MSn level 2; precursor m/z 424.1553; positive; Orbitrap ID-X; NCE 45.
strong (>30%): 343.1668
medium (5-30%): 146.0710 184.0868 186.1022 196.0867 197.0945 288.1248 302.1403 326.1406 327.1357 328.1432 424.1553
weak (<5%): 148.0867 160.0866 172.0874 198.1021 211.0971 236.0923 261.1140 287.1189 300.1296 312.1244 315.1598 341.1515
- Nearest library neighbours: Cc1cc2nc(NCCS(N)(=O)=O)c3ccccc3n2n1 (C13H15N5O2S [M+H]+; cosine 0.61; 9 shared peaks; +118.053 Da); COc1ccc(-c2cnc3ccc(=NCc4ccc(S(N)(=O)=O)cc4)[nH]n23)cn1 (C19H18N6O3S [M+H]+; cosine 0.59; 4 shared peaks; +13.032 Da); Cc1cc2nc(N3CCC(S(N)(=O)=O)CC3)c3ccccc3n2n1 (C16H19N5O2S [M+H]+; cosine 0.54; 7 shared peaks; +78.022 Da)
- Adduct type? [M+H]+
- what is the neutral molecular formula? C20H21N7O2S
- Top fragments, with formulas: 343.1668 C20H19N6+, 328.1432 C19H16N6+, 184.0868 C11H10N3+
- Can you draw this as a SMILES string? Cc1ccc(Nc2nccc(N(C)c3ccc4c(C)[nH]nc4c3)n2)cc1S(N)(=O)=O
- What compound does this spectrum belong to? VEGFR-2-IN-6
